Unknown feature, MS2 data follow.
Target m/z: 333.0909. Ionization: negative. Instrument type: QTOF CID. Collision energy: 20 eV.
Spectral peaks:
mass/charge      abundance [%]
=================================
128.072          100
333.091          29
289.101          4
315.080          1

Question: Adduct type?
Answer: [M-H]-
Question: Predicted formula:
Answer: C16H18N2O4S
Question: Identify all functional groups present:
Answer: carboxylic acid, amide, piperidine, thiophene
Question: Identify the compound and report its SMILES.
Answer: Cc1oc(-c2cccs2)nc1CC(=O)N1CCCCC1C(=O)O
